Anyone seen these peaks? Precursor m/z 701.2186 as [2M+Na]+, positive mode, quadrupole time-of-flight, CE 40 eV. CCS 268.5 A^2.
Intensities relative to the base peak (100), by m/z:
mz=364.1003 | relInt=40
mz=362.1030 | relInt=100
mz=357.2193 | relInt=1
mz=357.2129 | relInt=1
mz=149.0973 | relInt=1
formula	C19H18ClN3O
precursor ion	C38H36Cl2N6NaO2+
fragments	362.1030 C19H18ClN3NaO+
rdbe	12
smiles	Cc1cc(C)c(NC(=O)Cn2cc(-c3ccccc3)cn2)c(Cl)c1
